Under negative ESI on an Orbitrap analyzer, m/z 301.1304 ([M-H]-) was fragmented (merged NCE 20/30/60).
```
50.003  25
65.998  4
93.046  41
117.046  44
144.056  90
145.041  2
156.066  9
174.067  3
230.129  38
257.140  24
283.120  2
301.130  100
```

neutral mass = 302.1379
formula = C15H18N4O3
precursor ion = C15H17N4O3-
neutral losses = CO2 (carbon dioxide) to 257.140
rdbe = 9
smiles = CCC(C)C(NC(=O)c1cnn(-c2cccnc2)c1)C(=O)O
name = (2S,3S)-3-methyl-2-{[1-(pyridin-3-yl)-1H-pyrazol-4-yl]formamido}pentanoic acid
